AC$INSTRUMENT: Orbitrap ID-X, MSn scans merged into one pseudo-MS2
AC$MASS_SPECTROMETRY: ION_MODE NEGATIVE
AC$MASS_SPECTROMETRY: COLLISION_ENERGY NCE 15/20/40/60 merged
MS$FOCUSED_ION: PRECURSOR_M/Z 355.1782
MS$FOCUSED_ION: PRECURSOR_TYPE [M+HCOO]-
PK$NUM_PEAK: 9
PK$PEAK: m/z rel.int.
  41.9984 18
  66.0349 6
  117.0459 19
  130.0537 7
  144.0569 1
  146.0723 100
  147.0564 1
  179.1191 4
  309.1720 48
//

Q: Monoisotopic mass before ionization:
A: 310.1794
Q: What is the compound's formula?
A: C18H22N4O
Q: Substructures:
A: amide, benzene ring, imidazole
Q: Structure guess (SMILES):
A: CC(C)CC(C(=O)NCc1nc2ccccc2[nH]1)n1cccc1
